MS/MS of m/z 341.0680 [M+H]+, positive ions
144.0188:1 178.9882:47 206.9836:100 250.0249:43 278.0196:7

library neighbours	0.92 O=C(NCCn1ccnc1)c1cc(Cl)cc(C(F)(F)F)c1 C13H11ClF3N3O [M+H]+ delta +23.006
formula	C13H13ClF4N2O2
fragments	278.0196 C11H8ClF3NO2+
smiles	CC(NC(=O)c1cc(Cl)cc(C(F)(F)F)c1)C(=O)NCCF
instrument	Bruker timsTOF Pro 2
collision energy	stepped 20/40/60 eV
ccs	176.9
